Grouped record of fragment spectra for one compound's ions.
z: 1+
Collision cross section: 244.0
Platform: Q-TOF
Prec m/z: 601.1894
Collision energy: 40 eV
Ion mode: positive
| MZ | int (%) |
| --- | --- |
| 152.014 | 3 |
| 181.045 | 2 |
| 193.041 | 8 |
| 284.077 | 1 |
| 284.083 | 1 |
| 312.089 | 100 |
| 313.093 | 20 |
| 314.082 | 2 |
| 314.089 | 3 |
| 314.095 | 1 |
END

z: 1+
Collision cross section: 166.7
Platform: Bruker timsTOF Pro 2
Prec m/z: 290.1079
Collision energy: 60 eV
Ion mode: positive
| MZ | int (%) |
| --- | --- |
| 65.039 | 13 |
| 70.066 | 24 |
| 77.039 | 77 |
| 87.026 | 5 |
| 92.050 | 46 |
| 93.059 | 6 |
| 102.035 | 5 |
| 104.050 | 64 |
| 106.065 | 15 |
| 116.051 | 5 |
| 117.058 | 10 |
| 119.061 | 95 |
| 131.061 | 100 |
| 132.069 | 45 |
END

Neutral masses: 289.1001 from 601.1894 as [2M+Na]+, 289.1006 from 290.1079 as [M+H]+.
What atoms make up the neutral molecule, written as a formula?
C13H15N5OS
Fragment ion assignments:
from the [2M+Na]+ precursor, 312.089 C13H15N5NaOS+, 152.014 C5H7NNaOS+
Inferred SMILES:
C=CCNC(=O)CSCc1nnnn1-c1ccccc1
